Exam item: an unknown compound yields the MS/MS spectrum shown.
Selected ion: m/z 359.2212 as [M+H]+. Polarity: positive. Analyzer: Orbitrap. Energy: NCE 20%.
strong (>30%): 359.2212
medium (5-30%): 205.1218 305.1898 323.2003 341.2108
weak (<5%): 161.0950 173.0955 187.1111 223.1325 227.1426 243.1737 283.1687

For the [M+H]+ case the neutral comes to 359.2212 - 1.0073 = 358.2139 Da.
5 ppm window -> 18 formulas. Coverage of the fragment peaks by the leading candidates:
C12H28F2N6O4 -0.2 ppm, 75%
C22H30O4 -1.4 ppm, 75%
C13H32FN4O4P -1.7 ppm, 62%
C15H30N6O2S -3.3 ppm, 71%
Candidate C22H30O4 preferred (-1.4 ppm, RDBE 8); candidates such as C12H28F2N6O4 achieve the same coverage only with more heteroatom kinds.
Main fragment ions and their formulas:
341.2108 C22H29O3+, loss of water (H2O)
323.2003 C22H27O2+, loss of two waters (H4O2)
305.1898 C22H25O+, loss of H6O3
223.1325 C13H19O3+, loss of C9H12O
205.1218 C13H17O2+, loss of C9H14O2
187.1111 C13H15O+, loss of C9H16O3
173.0955 C12H13O+, loss of C10H18O3
Structural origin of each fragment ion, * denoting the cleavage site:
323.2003 *C(=O)CCC1(*)CCC2C3C=CC4=CC(=O)CCC4(C)C3CCC21C
223.1325 *C1CCC2(C)C(CCC2(O)CCC(=O)O)C1*
187.1111 *CCC1C(*)C=CC2=CC(=O)CCC21C
173.0955 *CC1C(*)C=CC2=CC(=O)CCC21C
The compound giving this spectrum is Canrenoic acid, C22H30O4, SMILES CC12CCC(=O)C=C1C=CC1C2CCC2(C)C1CCC2(O)CCC(=O)O.
Class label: Androstane steroids
